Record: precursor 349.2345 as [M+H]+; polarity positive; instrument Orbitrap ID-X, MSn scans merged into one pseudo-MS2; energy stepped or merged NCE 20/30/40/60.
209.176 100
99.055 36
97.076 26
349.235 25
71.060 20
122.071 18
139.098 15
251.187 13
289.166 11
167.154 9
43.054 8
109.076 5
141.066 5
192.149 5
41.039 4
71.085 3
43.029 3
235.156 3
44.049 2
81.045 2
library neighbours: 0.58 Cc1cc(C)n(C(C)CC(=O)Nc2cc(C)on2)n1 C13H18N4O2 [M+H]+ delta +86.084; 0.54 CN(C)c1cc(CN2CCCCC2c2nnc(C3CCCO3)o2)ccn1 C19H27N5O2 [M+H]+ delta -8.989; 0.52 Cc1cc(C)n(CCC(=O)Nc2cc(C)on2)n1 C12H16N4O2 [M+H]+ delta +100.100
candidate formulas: C17H28N6O2 (-0.4 ppm), C17H36N2OS2 (+0.9 ppm), C12H28F4N6O (+3.3 ppm), C16H32N2O6 (+3.4 ppm), C14H29FN6O3 (-3.7 ppm); 9 CHNOPSFCl formulas within 5 ppm
formula: C17H28N6O2
smiles: CCCCCn1nc(C)c(C=NNC(=O)CC2NCCNC2=O)c1C
